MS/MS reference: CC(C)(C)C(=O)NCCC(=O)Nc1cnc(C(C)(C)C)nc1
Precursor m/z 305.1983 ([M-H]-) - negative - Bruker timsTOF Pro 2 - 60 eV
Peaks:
big peaks, 30-100%: 135.080 150.104 [C8H12N3-]
mid-size peaks, 5-30%: 134.072 [C7H8N3-]
small peaks, 0-5%: 123.093 [C7H11N2-] 188.082 [C10H10N3O-]
Collision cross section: 186.5
